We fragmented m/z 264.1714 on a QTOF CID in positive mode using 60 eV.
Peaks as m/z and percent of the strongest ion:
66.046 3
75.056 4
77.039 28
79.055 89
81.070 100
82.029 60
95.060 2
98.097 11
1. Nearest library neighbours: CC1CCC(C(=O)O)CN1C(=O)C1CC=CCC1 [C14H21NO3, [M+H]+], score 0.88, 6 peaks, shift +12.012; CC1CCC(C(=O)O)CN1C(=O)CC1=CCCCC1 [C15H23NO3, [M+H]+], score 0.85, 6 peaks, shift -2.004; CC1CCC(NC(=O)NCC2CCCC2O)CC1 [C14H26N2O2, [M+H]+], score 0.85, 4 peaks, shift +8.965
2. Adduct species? [M+H]+
3. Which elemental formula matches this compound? C14H21N3O2
4. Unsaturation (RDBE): 6
5. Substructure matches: urea
6. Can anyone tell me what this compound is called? 3-{bicyclo[3.1.0]hexan-3-yl}-1-[(3-ethyl-1,2-oxazol-4-yl)methyl]-1-methylurea
7. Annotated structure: CCc1nocc1CN(C)C(=O)NC1CC2CC2C1
